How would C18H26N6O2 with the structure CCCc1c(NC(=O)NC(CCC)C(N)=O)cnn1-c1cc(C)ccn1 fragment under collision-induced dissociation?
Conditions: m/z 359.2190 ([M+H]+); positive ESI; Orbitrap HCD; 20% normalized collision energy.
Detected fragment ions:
72.081 381
117.102 239
139.123 40
149.059 214
203.082 39
214.134 31
217.145 72
243.124 999
247.144 88
314.197 939
342.191 55
